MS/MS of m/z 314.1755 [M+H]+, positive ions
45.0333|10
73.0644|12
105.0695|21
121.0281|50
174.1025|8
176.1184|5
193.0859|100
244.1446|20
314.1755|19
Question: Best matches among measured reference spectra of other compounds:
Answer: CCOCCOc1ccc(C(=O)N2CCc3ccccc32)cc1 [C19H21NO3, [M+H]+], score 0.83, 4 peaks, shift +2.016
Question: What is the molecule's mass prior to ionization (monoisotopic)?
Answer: 313.1678
Question: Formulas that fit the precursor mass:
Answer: C11H25ClFN5O2 (+0.5 ppm), C10H25FN5O3P (+1.0 ppm), C19H23NO3 (+1.4 ppm), C17H25F2NS (+2.1 ppm), C9H24FN7O2S (-4.5 ppm); 14 CHNOPSFCl formulas within 5 ppm
Question: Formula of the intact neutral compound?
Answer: C19H23NO3
Question: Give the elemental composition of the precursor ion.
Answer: C19H24NO3+
Question: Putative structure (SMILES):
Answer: CCOCCOc1ccc(C(=O)NCCc2ccccc2)cc1
Question: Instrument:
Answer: Orbitrap ID-X
Question: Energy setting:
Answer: NCE 30
